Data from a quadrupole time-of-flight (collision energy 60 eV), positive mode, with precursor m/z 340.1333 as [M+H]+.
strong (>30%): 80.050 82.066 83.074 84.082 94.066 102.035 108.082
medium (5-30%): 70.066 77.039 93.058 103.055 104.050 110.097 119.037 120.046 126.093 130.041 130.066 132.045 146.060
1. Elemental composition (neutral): C15H21N3O4S
2. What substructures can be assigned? alcohol; tertiary amine; nitrile; sulfonamide; benzene ring; pyrrolidine
3. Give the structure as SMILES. O=S(=O)(NC)C1CCN(CC(O)COc2ccc(C#N)cc2)C1
